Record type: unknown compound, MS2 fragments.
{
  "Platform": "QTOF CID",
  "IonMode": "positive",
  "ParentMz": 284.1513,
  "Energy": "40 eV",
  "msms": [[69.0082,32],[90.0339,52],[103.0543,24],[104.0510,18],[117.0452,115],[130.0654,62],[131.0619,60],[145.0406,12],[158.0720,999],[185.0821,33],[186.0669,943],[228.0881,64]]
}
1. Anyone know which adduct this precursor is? [M+H]+
2. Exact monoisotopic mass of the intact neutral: 283.1433
3. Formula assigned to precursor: C15H18N5O+
4. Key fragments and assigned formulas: 228.0881 C11H10N5O+, 158.0720 C9H8N3+, 117.0452 C7H5N2+
5. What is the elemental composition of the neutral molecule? C15H17N5O
6. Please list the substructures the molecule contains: benzene ring
7. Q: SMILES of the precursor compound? Cc1nnc(-c2ccc(-c3nc(C(C)(C)C)no3)cc2)[nH]1
8. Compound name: 3-tert-butyl-5-[4-(5-methyl-4H-1,2,4-triazol-3-yl)phenyl]-1,2,4-oxadiazole
